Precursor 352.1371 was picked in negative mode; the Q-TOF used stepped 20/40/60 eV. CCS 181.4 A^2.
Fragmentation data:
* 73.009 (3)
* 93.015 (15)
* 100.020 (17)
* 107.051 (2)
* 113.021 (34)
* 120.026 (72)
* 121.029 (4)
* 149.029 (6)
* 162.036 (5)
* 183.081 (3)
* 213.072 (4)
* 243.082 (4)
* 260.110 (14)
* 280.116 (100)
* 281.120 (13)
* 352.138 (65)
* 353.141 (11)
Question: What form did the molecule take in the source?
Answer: [M-H]-
Question: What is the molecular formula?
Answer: C18H21F2NO4
Question: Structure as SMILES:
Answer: O=C(O)CCN(Cc1cccc(F)c1F)C(=O)C1CC12CCOCC2
